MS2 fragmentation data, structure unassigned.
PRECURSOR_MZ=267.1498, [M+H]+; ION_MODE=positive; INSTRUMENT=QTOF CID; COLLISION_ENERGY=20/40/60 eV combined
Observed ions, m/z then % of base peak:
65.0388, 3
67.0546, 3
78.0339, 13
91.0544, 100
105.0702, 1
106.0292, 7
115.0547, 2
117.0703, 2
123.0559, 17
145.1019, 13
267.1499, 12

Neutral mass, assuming [M+H]+: 267.1498 - 1.0073 = 266.1425 Da.
13 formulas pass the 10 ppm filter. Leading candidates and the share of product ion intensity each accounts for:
C14H19FN2O2 -2.0 ppm, 100%
C17H18N2O +2.3 ppm, 100%
C10H15FN8 +8.1 ppm, 85%
Parsimony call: C17H18N2O (+2.3 ppm, RDBE 10) beats C14H19FN2O2, which covers the fragments equally but needs more heteroatom kinds.
Major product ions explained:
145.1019 C11H13+, loss of C6H6N2O
123.0559 C6H7N2O+, loss of C11H12
106.0292 C6H4NO+, loss of C11H15N
91.0544 C7H7+, loss of C10H12N2O
78.0339 C5H4N+, loss of C12H15NO
67.0546 C5H7+, loss of C12H12N2O
65.0388 C5H5+, loss of C12H14N2O
Hence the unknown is O=C(NCC1(c2ccccc2)CCC1)c1ccccn1, corresponding to C17H18N2O.
